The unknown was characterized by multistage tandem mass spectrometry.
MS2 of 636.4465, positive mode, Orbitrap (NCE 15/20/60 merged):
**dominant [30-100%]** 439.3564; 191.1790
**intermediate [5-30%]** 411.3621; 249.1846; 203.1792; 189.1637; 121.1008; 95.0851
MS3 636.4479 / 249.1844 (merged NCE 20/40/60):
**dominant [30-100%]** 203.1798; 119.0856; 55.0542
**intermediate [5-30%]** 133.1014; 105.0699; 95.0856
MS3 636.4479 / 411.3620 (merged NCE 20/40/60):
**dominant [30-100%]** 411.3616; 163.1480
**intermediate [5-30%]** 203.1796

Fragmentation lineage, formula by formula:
C36H62NO8+, minus C20H37NO6 gives C16H25O2+
C36H62NO8+, minus C7H15NO7 gives C29H47O+
- Adduct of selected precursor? [M+NH4]+
- Anyone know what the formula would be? C36H58O8
- Chemical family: Lipids and lipid-like molecules / Prenol lipids
- Structure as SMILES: CC1(C)CCC2(C(=O)OC3OC(CO)C(O)C(O)C3O)CCC3(C)C(=CCC4C5(C)CCC(O)C(C)(C)C5CCC43C)C2C1
